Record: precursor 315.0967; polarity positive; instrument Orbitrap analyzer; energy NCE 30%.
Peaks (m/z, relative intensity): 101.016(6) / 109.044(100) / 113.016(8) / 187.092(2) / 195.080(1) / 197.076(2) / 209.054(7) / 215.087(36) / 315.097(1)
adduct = [M+H]+
formula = C17H15FN2OS
smiles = Fc1ccccc1COc1ccccc1CNc1nccs1
name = N-{2-[(2-fluorobenzyl)oxy]benzyl}-N-(1,3-thiazol-2-yl)amine
